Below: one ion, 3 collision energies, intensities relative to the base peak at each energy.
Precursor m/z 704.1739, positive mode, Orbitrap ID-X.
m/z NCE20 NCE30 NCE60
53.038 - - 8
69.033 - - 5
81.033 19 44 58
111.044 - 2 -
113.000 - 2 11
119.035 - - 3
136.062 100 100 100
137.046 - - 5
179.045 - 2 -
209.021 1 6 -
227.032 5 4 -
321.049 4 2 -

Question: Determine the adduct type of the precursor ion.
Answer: [M+H]+
Question: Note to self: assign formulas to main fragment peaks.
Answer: 136.062 C5H6N5+; 81.033 C5H5O+
Question: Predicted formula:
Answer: C25H34N7O13PS
Question: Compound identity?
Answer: Inarigivir soproxil
Question: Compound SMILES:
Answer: COC1C(OP(=O)(OCC2OC(n3cnc4c(N)ncnc43)CC2O)SCOC(=O)OC(C)C)C(CO)OC1n1ccc(=O)[nH]c1=O
